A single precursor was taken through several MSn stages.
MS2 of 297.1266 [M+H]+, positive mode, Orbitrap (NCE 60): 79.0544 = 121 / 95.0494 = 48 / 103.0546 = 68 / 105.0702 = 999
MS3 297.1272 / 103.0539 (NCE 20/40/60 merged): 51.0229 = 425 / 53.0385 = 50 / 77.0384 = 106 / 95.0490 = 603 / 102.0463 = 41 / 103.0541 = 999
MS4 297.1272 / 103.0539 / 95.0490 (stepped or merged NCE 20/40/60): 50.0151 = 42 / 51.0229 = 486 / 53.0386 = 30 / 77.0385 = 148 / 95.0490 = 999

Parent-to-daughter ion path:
C14H21N2O3S+, minus C6H14N2O3S gives C8H7+
FORMULA	C14H20N2O3S
SMILES	Cc1cccc(CNC2(C(N)=O)CCS(=O)(=O)CC2)c1
